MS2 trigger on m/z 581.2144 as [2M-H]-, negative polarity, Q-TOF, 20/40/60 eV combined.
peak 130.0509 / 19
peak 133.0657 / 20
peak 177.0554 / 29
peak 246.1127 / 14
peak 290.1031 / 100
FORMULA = C15H17NO5
SMILES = O=C(O)C1COCCN1C(=O)C1CCOc2ccccc21
